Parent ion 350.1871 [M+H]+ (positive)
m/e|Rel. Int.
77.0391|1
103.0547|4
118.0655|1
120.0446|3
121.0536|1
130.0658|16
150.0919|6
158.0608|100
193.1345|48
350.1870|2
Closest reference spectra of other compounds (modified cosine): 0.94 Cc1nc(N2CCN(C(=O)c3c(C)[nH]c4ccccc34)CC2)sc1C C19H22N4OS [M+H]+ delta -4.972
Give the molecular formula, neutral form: C21H23N3O2
What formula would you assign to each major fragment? 193.1345 C11H17N2O+; 158.0608 C10H8NO+; 150.0919 C9H12NO+; 130.0658 C9H8N+; 103.0547 C8H7+
Motif-indicating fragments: 130.0658 = indolylmethyl (quinolinium)
Present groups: amide; methoxy; aniline nitrogen; benzene ring; indole; piperazine
Can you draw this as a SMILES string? c1(C(=O)N2CCN(c3ccccc3OC)CC2)c(C)[nH]c2ccccc12
MS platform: Bruker timsTOF Pro 2
Which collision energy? 20/40/60 eV combined
CCS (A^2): 188.7
